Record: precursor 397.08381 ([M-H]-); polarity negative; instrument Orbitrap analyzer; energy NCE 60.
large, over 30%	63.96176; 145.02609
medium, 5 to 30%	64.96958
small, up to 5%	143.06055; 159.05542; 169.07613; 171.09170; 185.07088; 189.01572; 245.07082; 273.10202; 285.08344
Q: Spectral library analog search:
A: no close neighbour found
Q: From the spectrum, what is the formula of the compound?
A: C18H17F3N2O3S
Q: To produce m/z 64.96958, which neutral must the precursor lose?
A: C18H15F3N2O
Q: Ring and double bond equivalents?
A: 10
Q: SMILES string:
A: O=C(Nc1ccc(N2CCCCS2(=O)=O)cc1)c1ccccc1C(F)(F)F
